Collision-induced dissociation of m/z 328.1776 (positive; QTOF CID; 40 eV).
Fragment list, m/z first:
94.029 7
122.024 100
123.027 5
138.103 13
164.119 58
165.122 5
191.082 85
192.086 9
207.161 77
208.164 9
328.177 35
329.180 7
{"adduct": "[M+H]+", "formula": "C17H21N5O2", "smiles": "CC(C)c1nccc(N2CCN(C(=O)c3ccc(=O)[nH]c3)CC2)n1", "name": "5-{4-[2-(propan-2-yl)pyrimidin-4-yl]piperazine-1-carbonyl}-1,2-dihydropyridin-2-one"}
